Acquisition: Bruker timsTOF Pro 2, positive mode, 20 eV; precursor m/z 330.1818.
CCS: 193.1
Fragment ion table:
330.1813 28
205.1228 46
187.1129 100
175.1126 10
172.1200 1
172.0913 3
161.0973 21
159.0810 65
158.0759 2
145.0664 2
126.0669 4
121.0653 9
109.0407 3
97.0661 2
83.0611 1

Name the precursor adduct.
[M+H]+
Monoisotopic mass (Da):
329.1739
Molecular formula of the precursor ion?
C18H24N3O3+
Exercise: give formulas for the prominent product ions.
205.1228 C13H17O2+; 187.1129 C13H15O+; 175.1126 C12H15O+; 172.0913 C12H12O+; 161.0973 C11H13O+; 159.0810 C11H11O+; 126.0669 C5H8N3O+; 121.0653 C8H9O+
m/z 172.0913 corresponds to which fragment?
C12H12O+
Interpret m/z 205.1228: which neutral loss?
C5H7N3O
State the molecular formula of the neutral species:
C18H23N3O3
RDB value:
9
Substructure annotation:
amide, methoxy, benzene ring, pyrazole
Record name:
N-[(4-methoxyphenyl)(oxan-4-yl)methyl]-5-methyl-1H-pyrazole-4-carboxamide
Any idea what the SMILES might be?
COc1ccc(C(NC(=O)c2cn[nH]c2C)C2CCOCC2)cc1
